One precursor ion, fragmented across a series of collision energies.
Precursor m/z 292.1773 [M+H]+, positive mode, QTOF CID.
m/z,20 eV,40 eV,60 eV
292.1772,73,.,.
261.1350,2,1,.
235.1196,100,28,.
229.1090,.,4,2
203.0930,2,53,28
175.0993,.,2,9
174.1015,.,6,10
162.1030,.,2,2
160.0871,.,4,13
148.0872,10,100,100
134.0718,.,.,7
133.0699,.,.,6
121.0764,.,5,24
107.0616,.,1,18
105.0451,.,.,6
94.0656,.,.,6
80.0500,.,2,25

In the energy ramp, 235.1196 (C11H15N4O2+) starts as the base peak and 148.0872 (C8H10N3+) ends as it.
Question: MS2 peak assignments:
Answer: 235.1196 C11H15N4O2+; 203.0930 C10H11N4O+; 160.0871 C9H10N3+; 148.0872 C8H10N3+; 121.0764 C7H9N2+; 107.0616 C6H7N2+; 80.0500 C5H6N+
Question: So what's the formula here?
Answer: C14H21N5O2
Question: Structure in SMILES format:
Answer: COC(=O)N1CCc2nc(N3CCN(C)CC3)ncc2C1
